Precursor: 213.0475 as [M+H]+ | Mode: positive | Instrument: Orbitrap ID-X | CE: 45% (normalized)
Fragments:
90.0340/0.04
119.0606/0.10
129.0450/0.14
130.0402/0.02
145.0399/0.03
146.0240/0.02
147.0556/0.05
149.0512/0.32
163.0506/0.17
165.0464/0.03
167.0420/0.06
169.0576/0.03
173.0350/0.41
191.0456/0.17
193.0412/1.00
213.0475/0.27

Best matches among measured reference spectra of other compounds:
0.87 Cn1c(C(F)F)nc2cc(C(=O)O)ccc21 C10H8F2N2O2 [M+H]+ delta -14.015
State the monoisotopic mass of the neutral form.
212.0397
Formula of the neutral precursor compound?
C9H6F2N2O2
Fragment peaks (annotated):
193.0412 C9H6FN2O2+; 173.0350 C9H5N2O2+; 167.0420 C8H5F2N2+; 163.0506 C8H7N2O2+; 149.0512 C8H6FN2+; 147.0556 C8H7N2O+; 129.0450 C8H5N2+; 119.0606 C7H7N2+
What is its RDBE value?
7
Which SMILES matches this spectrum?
O=C(O)c1ccc2nc(C(F)F)[nH]c2c1
